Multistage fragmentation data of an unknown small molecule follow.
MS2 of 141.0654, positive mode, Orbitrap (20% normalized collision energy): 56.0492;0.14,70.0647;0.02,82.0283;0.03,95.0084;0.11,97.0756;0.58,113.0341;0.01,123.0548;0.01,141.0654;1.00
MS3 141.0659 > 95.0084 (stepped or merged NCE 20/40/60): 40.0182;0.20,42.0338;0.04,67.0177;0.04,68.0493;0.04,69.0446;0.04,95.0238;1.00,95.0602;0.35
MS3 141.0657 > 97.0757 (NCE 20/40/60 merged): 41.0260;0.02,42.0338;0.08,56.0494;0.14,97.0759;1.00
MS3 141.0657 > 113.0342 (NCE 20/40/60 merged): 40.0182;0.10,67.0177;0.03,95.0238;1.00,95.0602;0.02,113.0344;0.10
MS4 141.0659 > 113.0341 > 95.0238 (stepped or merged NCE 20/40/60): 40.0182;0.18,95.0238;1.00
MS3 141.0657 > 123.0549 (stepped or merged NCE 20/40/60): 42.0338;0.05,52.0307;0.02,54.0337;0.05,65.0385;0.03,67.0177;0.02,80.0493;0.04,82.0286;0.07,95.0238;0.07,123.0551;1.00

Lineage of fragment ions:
C6H9N2O2+ -(CO2)-> C5H9N2+
C6H9N2O2+ -(C2H4)-> C4H5N2O2+ -(H2O)-> C4H3N2O+
C6H9N2O2+ -(H2O)-> C6H7N2O+
{"adduct": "[M+H]+", "formula": "C6H8N2O2", "name": "1,3-Dimethyl-1H-pyrazole-4-carboxylic acid", "smiles": "n1(C)cc(C(=O)O)c(C)n1"}
